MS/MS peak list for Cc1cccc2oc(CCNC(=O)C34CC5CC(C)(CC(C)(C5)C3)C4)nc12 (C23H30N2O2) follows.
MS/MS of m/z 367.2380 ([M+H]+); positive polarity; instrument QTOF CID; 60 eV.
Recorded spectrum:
79.0547 (13) / 91.0547 (21) / 93.0703 (12) / 107.0496 (17) / 107.0858 (100) (C8H11+) / 160.0760 (91) (C10H10NO+) / 163.1483 (45) (C12H19+) / 208.1702 (17) (C13H22NO+).
Collision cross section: 194.3
